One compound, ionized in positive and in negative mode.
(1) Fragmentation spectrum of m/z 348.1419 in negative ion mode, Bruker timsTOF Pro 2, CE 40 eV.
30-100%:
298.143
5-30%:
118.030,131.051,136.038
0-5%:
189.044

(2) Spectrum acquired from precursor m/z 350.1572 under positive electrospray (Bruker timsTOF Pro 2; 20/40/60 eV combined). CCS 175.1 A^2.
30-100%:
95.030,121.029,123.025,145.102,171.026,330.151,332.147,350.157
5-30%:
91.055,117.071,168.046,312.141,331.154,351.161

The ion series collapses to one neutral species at 349.1492 from 348.1419 as [M-H]-; 349.1499 from 350.1572 as [M+H]+.
Formula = C19H21F2NO3
Fragments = from the [M+H]+ precursor, 332.147 C19H20F2NO2+; 330.151 C19H21FNO3+; 171.026 C8H5F2O2+; 95.030 C6H4F+; 91.055 C7H7+
Smiles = CC(CO)(CNC(=O)c1ccccc1OC(F)F)Cc1ccccc1
